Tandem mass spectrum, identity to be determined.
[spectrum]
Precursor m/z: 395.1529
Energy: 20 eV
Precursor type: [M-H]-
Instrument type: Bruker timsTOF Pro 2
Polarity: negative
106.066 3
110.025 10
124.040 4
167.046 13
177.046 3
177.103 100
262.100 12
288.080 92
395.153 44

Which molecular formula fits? C21H21FN4O3. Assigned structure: Cc1ccc(NC(=O)CN(C)C(=O)CCc2nc(-c3ccc(F)cc3)no2)cc1.
